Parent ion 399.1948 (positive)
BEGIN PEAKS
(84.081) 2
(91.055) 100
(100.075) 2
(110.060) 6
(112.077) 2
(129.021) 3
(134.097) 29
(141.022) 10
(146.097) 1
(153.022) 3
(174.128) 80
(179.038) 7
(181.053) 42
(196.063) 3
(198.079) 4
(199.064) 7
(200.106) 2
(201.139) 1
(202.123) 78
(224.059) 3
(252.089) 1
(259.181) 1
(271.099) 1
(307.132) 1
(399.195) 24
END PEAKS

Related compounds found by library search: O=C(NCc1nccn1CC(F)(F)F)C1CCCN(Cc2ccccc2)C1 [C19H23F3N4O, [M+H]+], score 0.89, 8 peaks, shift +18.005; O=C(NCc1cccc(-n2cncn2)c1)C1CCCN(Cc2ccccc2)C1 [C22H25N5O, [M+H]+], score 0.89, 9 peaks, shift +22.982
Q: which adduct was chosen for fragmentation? [M+H]+
Formula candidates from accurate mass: C22H27ClN4O (+0.5 ppm), C12H27FN8O4S (+3.8 ppm), C21H32Cl2N2O (-4.1 ppm), C20H31O6P (+4.3 ppm), C15H32ClN4O4P (+6.4 ppm); 92 CHNOPSFCl formulas within 10 ppm
What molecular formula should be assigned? C22H27ClN4O
Parent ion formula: C22H28ClN4O+
Notable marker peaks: 91.055 = benzyl/tropylium
Structure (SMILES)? O=C(NC1CCN(c2ncccc2Cl)C1)C1CCCN(Cc2ccccc2)C1
Instrument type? Bruker timsTOF Pro 2
Energy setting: 40 eV
CCS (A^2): 199.5
